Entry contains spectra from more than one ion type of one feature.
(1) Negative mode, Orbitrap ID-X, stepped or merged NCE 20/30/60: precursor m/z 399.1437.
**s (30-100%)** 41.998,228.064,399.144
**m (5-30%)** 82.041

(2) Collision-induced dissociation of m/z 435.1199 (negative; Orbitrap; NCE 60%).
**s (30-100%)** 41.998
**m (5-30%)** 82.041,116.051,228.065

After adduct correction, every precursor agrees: 400.1510 from 399.1437 as [M-H]-, 400.1505 from 435.1199 as [M+Cl]-.
{"formula": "C21H19F3N4O", "fragments": "from the [M+Cl]- precursor, 228.065 C11H9F3NO-; 116.051 C8H6N-; 82.041 C3H4N3-; 41.998 CNO-", "smiles": "c1ccccc1C(NC(=O)C1CC1c1ccc(C(F)(F)F)cc1)c1n[nH]c(C)n1", "name": "N-[(5-methyl-1H-1,2,4-triazol-3-yl)(phenyl)methyl]-2-[4-(trifluoromethyl)phenyl]cyclopropane-1-carboxamide"}
